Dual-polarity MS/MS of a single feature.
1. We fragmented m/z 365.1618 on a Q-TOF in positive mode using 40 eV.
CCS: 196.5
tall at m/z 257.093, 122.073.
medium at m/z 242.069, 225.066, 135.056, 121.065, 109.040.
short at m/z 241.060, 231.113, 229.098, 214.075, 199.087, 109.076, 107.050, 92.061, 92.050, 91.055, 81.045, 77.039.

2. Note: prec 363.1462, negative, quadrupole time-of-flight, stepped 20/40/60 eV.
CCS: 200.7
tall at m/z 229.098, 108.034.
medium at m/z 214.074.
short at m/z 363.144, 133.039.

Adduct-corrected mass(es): 364.1545 from 365.1618 as [M+H]+, 364.1535 from 363.1462 as [M-H]-.
Provide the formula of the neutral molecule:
C20H20N4O3
Write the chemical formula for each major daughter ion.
from the [M+H]+ precursor, 257.093 C14H13N2O3+; 225.066 C13H9N2O2+; 135.056 C7H7N2O+; 122.073 C6H8N3+; 121.065 C8H9O+
Structure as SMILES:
COc1cc(C)ccc1Oc1ccc(NC(=O)NCc2cccnc2)cn1
Assigned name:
3-[6-(2-methoxy-4-methylphenoxy)pyridin-3-yl]-1-[(pyridin-3-yl)methyl]urea
